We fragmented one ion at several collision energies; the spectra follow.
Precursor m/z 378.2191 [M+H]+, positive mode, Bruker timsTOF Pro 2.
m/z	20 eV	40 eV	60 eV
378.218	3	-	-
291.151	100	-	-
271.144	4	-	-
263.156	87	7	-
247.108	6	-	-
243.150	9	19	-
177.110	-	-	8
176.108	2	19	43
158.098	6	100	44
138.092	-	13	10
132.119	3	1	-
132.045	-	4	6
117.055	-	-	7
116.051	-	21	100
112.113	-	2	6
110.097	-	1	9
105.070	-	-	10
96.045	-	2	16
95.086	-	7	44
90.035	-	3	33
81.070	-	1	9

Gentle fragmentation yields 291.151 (C16H20FN2O2+) as the main ion, while stronger fragmentation makes 116.051 (C5H7FNO+) the main ion.
{"fragments": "291.151 C16H20FN2O2+; 263.156 C15H20FN2O+; 243.150 C15H19N2O+; 158.098 C8H13FNO+; 138.092 C8H12NO+; 116.051 C5H7FNO+; 96.045 C5H6NO+; 95.086 C7H11+", "formula": "C20H28FN3O3", "smiles": "CC1(F)CCCCN(C(=O)NC(C(=O)N2CCOCC2)c2ccccc2)C1"}
